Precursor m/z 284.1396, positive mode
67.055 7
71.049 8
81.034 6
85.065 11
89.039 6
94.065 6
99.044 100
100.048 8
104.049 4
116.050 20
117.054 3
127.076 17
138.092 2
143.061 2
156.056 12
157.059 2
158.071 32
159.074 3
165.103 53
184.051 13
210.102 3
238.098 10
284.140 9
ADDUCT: [M+H]+
NEUTRAL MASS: 283.1321
CANDIDATE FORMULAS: C16H17N3O2 (+0.9 ppm), C10H23Cl2N5 (-2.6 ppm), C12H23ClFNO3 (-9.6 ppm); 22 CHNOPSFCl formulas within 10 ppm
FORMULA: C16H17N3O2
NAME: 5-[5-(3-ethoxycyclobutyl)-1,2,4-oxadiazol-3-yl]-1H-indole
SMILES: CCOC1CC(c2nc(-c3ccc4[nH]ccc4c3)no2)C1
INSTRUMENT: Bruker timsTOF Pro 2
COLLISION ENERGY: 20/40/60 eV combined
CCS: 165.0
